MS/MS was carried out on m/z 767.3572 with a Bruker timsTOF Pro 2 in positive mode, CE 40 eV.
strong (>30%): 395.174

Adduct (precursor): [2M+Na]+. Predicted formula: C24H24N2O2. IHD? 14.
